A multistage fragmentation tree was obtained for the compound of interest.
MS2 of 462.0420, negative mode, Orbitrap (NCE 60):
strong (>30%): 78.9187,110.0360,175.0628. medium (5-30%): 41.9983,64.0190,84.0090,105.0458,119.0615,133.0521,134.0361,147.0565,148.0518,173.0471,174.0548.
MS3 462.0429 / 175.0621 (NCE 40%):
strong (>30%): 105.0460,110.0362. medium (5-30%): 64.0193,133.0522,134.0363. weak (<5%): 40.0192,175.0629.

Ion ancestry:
C18H17BrN5O5-, minus C10H10BrNO4 gives C8H7N4O-
Question: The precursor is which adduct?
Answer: [M+HCOO]-
Question: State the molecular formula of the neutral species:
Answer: C17H16BrN5O3
Question: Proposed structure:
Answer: Cc1c(C(=O)NCC(O)c2cccc(Br)c2)cnn1-c1ccc(=O)[nH]n1
